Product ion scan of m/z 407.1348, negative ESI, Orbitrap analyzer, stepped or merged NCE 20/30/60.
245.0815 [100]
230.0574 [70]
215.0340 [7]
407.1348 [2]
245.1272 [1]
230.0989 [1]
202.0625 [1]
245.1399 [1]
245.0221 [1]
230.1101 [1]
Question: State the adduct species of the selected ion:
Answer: [M-H]-
Question: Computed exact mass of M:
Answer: 408.1420
Question: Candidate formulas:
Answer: C20H24O9 (+0.1 ppm), C13H25Cl2F3N6O (+0.4 ppm), C19H28ClF2O3P (-2.9 ppm); 87 CHNOPSFCl formulas within 5 ppm
Question: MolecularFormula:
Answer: C20H24O9
Question: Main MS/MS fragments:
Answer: 245.0815 C14H13O4-, 230.0574 C13H10O4-
Question: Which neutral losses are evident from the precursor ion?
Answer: C6H10O5 (an anhydrohexose) to 245.0815
Question: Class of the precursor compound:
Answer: Organic oxygen compounds > Organooxygen compounds
Question: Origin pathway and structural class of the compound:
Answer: Polyketides / Naphthalenes
Question: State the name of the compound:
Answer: Torachrysone 8-O-Glucoside
Question: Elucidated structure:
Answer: COc1cc(OC2OC(CO)C(O)C(O)C2O)c2c(O)c(C(C)=O)c(C)cc2c1
